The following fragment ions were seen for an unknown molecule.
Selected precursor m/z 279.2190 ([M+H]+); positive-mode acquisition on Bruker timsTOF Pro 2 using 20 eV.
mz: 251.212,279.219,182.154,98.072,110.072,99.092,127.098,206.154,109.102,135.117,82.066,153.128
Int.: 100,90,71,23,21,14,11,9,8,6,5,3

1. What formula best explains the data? C15H26N4O
2. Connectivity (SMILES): CCn1nncc1CNC1CCC2(CCOCC2)CC1
